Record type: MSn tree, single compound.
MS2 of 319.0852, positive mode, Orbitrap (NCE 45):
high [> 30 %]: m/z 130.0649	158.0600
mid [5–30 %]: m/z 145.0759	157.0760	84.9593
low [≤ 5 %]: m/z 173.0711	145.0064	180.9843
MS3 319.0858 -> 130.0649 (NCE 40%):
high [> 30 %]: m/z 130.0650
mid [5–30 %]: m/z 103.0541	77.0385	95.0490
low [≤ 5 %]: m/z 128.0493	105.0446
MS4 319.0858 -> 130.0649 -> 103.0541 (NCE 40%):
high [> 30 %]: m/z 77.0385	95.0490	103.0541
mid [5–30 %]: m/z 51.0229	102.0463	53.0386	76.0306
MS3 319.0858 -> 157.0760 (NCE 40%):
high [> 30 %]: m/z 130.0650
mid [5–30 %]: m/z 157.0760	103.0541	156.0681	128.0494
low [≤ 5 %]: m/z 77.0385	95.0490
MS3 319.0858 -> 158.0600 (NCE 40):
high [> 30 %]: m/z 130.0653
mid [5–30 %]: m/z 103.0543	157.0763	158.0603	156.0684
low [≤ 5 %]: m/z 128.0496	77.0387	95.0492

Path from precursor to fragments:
C14H15N4O3S+ -(C5H7N3O3S)-> C9H8N+ -(CHN)-> C8H7+
C14H15N4O3S+ -(C4H6N2O3S)-> C10H9N2+
C14H15N4O3S+ -(C4H7N3O2S)-> C10H8NO+
Question: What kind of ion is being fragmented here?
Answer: [M+H]+
Question: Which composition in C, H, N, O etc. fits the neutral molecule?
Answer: C14H14N4O3S
Question: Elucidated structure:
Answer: Cn1cc(S(=O)(=O)NCc2cccnc2-c2ccco2)cn1
